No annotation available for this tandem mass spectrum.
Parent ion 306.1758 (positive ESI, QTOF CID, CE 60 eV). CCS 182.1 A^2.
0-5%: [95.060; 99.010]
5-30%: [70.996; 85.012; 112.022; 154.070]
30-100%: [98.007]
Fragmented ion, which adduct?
[M+H]+
Exact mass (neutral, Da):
305.1674
What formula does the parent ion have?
C15H24N5S+
For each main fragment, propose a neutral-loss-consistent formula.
154.070 C8H12NS+, 98.007 C4H4NS+
Give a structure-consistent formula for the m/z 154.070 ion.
C8H12NS+
The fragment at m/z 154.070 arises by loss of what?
C7H12N4
Identify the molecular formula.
C15H23N5S
From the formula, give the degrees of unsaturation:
7
What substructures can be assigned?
secondary amine; piperidine; thiazole
Record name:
4-{1-[(2-tert-butyl-1,3-thiazol-4-yl)methyl]-1H-1,2,3-triazol-4-yl}piperidine
What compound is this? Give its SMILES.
CC(C)(C)c1nc(Cn2cc(C3CCNCC3)nn2)cs1
